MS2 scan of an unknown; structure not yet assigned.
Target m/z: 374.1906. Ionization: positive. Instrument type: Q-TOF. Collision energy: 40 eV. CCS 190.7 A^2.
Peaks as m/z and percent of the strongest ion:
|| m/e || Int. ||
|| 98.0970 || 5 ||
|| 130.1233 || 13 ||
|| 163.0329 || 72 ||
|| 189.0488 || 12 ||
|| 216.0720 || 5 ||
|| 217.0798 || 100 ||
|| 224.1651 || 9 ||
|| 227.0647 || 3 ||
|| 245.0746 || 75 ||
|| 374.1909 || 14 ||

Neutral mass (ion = [M+H]+): 374.1906 - 1.0073 = 373.1833 Da.
formula_candidates=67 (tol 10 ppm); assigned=C20H27N3O2S; error=+2.5 ppm; rdbe=9
Assign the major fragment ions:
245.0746 C13H13N2OS+, loss of C7H15NO
227.0647 C13H11N2S+, loss of C7H17NO2
224.1651 C13H22NO2+, loss of C7H6N2S
217.0798 C12H13N2S+, loss of C8H15NO2
216.0720 C12H12N2S+, loss of C8H16NO2
189.0488 C10H9N2S+, loss of C10H19NO2
163.0329 C8H7N2S+, loss of C12H21NO2
130.1233 C7H16NO+, loss of C13H12N2OS
98.0970 C6H12N+, loss of C14H16N2O2S
Each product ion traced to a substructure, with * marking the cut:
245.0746 *C(=O)C1CCN(c2nc3ccccc3s2)CC1
224.1651 *CCC(CC*)C(=O)N1CCCC(COC)C1
217.0798 *C1CCN(c2nc3ccccc3s2)CC1
216.0720 *C1CCN(c2nc3ccccc3s2)CC1
Result: 2-{4-[3-(methoxymethyl)piperidine-1-carbonyl]piperidin-1-yl}-1,3-benzothiazole | C20H27N3O2S | C1CCC(COC)CN1C(=O)C1CCN(c2nc3ccccc3s2)CC1
